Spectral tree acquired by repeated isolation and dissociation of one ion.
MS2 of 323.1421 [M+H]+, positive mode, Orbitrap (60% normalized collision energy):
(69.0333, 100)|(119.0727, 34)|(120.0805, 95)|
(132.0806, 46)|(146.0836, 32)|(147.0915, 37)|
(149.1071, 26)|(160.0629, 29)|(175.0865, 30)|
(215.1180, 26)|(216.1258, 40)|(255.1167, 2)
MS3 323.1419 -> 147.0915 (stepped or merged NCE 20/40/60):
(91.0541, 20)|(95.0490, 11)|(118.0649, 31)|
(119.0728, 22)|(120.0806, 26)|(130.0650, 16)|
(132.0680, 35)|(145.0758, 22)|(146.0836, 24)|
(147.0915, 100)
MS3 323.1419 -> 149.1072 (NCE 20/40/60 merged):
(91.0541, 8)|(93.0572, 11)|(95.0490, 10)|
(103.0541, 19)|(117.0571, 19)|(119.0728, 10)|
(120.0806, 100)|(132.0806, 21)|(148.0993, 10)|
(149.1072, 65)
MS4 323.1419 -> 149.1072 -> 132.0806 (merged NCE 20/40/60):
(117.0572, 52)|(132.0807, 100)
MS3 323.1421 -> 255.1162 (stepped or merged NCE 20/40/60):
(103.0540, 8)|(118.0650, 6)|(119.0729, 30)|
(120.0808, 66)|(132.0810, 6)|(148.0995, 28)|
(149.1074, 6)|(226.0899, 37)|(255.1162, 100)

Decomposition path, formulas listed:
C16H23N2O3S+ -(C7H12O3S)-> C9H11N2+
C16H23N2O3S+ -(C7H10O3S)-> C9H13N2+ -(H3N)-> C9H10N+
C16H23N2O3S+ -(C4H4O)-> C12H19N2O2S+
{"formula": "C16H22N2O3S", "smiles": "CC(C)S(=O)(=O)Nc1ccc2c(c1)CN(C(=O)C1CC1)CC2"}
